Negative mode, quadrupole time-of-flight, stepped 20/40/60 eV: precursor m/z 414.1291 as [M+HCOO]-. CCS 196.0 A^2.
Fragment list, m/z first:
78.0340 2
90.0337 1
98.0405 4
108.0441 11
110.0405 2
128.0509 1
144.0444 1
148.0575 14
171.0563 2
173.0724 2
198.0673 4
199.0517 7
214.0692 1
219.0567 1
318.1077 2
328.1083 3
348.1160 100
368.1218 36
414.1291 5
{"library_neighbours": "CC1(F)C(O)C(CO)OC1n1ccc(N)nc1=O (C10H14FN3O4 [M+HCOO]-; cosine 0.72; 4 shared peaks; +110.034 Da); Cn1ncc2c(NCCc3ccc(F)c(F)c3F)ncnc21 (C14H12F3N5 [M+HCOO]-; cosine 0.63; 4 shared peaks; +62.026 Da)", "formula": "C17H18F3N3O3", "smiles": "O=C(NCc1coc(-c2ccccc2)n1)N1CC(CO)C(C(F)(F)F)C1"}
